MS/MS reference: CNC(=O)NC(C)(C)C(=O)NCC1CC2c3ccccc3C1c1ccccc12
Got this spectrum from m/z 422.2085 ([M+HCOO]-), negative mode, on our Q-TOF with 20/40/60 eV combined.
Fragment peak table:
**s, over 30%** 319.181 [C21H23N2O-]	376.202 [C23H26N3O2-]
**m, 5 to 30%** 141.103 [C7H13N2O-]	422.207
**w, up to 5%** 345.160 [C22H21N2O2-]
CCS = 201.4
